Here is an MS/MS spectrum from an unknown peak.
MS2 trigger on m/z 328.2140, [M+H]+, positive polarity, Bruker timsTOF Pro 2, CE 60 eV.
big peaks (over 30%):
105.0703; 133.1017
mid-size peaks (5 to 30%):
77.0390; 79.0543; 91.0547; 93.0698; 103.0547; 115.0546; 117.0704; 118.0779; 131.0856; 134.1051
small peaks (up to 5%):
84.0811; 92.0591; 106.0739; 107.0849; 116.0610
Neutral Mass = 327.2059
Precursor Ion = C18H26N5O+
Diagnostic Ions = 91.0547 = benzyl/tropylium; 84.0811 = tetrahydropyridinium (piperidine type); 77.0390 = phenyl
Formula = C18H25N5O
Rdbe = 9
Smiles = Cc1cc(C)c(CNC(=O)N2CCC(n3cncn3)CC2)c(C)c1
